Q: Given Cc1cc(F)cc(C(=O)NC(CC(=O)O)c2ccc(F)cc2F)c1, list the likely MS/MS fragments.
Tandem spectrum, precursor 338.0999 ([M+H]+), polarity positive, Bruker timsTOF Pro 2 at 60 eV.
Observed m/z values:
109.0455 100
115.0360 46 C6H5F2+
137.0413 32
143.0311 31
95.0300 20
139.0361 15
83.0299 14
119.0301 12
111.0611 8
123.0269 4
142.0468 4 C7H6F2N+
101.0392 3
75.0239 3
99.0234 2 C8H3+
89.0388 2 C7H5+
